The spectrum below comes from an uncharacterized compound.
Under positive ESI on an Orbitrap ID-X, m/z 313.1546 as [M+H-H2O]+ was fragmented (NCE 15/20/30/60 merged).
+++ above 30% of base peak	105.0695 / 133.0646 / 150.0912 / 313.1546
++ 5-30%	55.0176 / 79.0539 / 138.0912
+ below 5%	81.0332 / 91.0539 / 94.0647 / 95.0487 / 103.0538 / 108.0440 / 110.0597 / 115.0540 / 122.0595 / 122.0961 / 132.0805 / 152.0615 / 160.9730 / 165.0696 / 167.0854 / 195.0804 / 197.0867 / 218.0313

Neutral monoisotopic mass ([M+H-H2O]+): 313.1546 + 17.0033 = 330.1579 Da
Within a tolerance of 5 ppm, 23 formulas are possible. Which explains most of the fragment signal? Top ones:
C18H22N2O4 -0.2 ppm, 98%
C11H22N8O2S -2.3 ppm, 95%
C13H23ClN6O2 +2.4 ppm, 96%
C12H23N6O3P +2.9 ppm, 98%
C11H19FN8O3 +4.5 ppm, 98%
Fragment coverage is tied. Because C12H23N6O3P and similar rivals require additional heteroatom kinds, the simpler C18H22N2O4 is chosen (-0.2 ppm; RDBE 9).
Identify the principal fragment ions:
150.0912 C9H12NO+, loss of C9H9NO2
138.0912 C8H12NO+, loss of C10H9NO2
133.0646 C9H9O+, loss of C9H12N2O2
115.0540 C9H7+, loss of C9H14N2O3
105.0695 C8H9+, loss of C10H12N2O3
79.0539 C6H7+, loss of C12H14N2O3
55.0176 C3H3O+, loss of C15H18N2O2
Identified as c12ccoc1CCCC2(O)CNC(=O)Nc1ccc(OCC)cc1 (molecular formula C18H22N2O4).
